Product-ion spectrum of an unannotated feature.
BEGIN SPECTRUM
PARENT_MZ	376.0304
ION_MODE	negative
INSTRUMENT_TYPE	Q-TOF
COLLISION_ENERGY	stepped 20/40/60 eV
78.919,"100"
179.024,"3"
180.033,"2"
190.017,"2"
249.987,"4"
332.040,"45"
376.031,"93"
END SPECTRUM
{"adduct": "[M-H]-", "neutral_losses": "CO2 (carbon dioxide) to 332.040", "diagnostic_ions": "78.919 = bromide", "formula": "C16H16BrN3O3", "groups": "carboxylic acid; amide; benzene ring; pyrrolidine; pyrazole; aryl bromide", "smiles": "O=C(O)c1cnn(CC(=O)N2CCCC2c2ccccc2Br)c1"}
